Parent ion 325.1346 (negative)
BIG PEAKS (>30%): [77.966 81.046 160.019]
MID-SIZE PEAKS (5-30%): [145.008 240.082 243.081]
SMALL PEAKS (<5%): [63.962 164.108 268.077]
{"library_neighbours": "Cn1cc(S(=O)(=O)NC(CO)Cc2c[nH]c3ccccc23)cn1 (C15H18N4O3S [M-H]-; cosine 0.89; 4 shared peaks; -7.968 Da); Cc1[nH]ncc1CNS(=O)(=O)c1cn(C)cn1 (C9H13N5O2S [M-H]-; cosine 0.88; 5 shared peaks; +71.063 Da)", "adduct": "[M-H]-", "candidate_formulas": "C12H16F2N8O (+1.1 ppm), C14H22N4O3S (+1.9 ppm), C20H23O2P (-5.2 ppm), C11H26N4O3S2 (-8.5 ppm), C14H19FN4O4 (+8.7 ppm); 43 CHNOPSFCl formulas within 10 ppm", "formula": "C14H22N4O3S", "smiles": "c1nn(C)cc1S(=O)(=O)NC1(C(=O)NCC=C)CCCCC1", "instrument": "Bruker timsTOF Pro 2", "collision_energy": "40 eV", "ccs": "176.8"}
